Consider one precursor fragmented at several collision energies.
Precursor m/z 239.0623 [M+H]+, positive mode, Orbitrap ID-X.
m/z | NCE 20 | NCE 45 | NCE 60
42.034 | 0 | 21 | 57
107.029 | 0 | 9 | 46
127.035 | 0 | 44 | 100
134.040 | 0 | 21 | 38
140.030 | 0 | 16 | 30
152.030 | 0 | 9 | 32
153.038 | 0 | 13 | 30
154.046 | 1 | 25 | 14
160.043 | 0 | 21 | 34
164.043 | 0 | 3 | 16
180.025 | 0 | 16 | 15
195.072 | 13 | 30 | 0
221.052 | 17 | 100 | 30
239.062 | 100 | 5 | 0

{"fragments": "221.052 C11H7F2N2O+, 195.072 C10H9F2N2+, 160.043 C9H5FN2+", "formula": "C11H8F2N2O2", "smiles": "Cn1cc(C(=O)O)c(-c2ccc(F)cc2F)n1"}
